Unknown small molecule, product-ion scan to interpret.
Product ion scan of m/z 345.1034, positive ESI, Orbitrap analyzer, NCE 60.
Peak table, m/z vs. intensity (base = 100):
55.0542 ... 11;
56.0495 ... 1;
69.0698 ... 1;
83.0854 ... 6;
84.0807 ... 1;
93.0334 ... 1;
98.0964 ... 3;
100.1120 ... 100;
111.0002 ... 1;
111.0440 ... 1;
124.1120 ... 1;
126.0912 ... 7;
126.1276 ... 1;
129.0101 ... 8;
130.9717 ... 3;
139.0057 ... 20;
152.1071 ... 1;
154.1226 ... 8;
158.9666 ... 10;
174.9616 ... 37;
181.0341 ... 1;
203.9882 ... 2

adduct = [M+H]+
formula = C15H21ClN2O3S
smiles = CC1CCN(C(=O)CCNS(=O)(=O)c2ccc(Cl)cc2)CC1
